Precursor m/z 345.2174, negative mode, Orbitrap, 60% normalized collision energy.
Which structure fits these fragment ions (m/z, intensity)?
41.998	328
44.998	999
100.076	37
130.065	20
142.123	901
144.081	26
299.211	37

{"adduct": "[M+HCOO]-", "formula": "C19H28N2O", "precursor_ion": "C20H29N2O3-", "fragments": "299.211 C19H27N2O-, 142.123 C8H16NO-, 41.998 CNO-", "neutral_losses": "CH2O2 (formic acid from the adduct) to 299.211", "diagnostic_ions": "41.998 = cyanate", "groups": "amide; benzene ring; indole", "smiles": "CCCC(CCC)C(=O)NCCc1c[nH]c2ccc(C)cc12"}
